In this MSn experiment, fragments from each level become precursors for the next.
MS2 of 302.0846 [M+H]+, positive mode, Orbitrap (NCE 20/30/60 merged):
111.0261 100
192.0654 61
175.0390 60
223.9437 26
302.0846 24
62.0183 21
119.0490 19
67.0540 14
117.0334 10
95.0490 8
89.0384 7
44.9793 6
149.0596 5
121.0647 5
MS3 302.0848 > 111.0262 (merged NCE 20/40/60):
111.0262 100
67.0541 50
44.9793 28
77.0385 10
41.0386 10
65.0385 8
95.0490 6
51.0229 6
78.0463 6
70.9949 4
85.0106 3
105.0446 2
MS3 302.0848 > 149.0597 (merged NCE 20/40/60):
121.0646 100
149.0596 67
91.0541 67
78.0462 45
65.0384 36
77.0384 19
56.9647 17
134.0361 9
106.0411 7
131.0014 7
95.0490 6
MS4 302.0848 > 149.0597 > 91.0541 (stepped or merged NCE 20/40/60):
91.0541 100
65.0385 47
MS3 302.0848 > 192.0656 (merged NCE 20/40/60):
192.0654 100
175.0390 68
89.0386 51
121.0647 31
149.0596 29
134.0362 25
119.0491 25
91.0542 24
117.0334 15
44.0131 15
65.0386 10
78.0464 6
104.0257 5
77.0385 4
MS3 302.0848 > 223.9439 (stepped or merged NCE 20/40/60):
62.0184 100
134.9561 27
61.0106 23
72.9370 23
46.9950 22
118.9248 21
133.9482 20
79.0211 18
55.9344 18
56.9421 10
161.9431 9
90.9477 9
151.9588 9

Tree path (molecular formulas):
C16H16NO3S+ -(C10H9NO3)-> C6H7S+
C16H16NO3S+ -(C7H7NOS)-> C9H9O2+ -(C2H2O2)-> C7H7+
C16H16NO3S+ -(C6H6S)-> C10H10NO3+
Formula: C16H15NO3S
Smiles: c1(CCNC(=O)c2cc3cccc(OC)c3o2)ccsc1
